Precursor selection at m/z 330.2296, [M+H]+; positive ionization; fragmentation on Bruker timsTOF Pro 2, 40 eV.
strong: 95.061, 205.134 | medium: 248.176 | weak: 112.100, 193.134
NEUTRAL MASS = 329.2216
PRECURSOR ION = C18H28N5O+
FRAGMENTS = 248.176 C14H22N3O+; 205.134 C12H17N2O+; 193.134 C11H17N2O+; 95.061 C5H7N2+
FORMULA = C18H27N5O
RDBE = 8
GROUPS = amide; tertiary amine; nitrile; imidazole
SMILES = Cn1ccnc1CN1CCCN(C(=O)C2(C#N)CCCCC2)CC1
